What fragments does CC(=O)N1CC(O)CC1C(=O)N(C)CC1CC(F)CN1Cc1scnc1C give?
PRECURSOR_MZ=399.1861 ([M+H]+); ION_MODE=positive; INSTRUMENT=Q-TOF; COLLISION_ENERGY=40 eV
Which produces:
- strong [> 30 %]: 86.061 112.022 128.071
- medium [5–30 %]: 85.011 156.066 197.075
- weak [≤ 5 %]: 68.050 102.072 213.086 257.130 288.173
Ion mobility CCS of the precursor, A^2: 188.1
